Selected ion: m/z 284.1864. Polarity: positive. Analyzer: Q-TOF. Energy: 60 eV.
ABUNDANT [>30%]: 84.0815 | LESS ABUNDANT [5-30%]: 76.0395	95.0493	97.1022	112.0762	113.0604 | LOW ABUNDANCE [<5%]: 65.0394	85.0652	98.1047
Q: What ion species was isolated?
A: [M+H]+
Q: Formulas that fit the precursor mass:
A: C16H21N5 (-2.0 ppm), C15H25NO4 (+2.7 ppm), C16H26FNS (+7.5 ppm), C8H22FN7O3 (+8.1 ppm), C15H26ClN3 (-8.5 ppm); 11 CHNOPSFCl formulas within 10 ppm
Q: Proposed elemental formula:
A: C15H25NO4
Q: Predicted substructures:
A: carboxylic acid, amide
Q: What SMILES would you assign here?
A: CC1CCC(OCC(=O)NC(C)(C(=O)O)C2CC2)CC1
